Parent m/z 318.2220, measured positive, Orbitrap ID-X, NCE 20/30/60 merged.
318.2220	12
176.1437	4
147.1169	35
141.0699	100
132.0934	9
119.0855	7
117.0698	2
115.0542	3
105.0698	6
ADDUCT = [M+H]+
FORMULA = C23H27N
SMILES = c1(CN(C)Cc2ccc(C(C)(C)C)cc2)cccc2ccccc12
NAME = butenafine
